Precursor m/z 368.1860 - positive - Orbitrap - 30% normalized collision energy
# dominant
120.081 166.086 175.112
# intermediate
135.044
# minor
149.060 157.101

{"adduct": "[M+H]+", "candidate_formulas": "C15H25N7O2S (-0.9 ppm), C22H25NO4 (+1.0 ppm), C16H31Cl2N3O2 (-1.7 ppm), C20H30FNS2 (-4.5 ppm); 23 CHNOPSFCl formulas within 5 ppm", "formula": "C22H25NO4", "fragments": "175.112 C12H15O+, 166.086 C9H12NO2+, 135.044 C8H7O2+, 120.081 C8H10N+", "diagnostic_ions": "120.081 = phenylalanine immonium", "class": "Carboxylic acids and derivatives", "groups": "carboxylic acid; amide; benzene ring", "smiles": "CC1(C)CCc2cc(CC(=O)NC(Cc3ccccc3)C(=O)O)ccc2O1"}
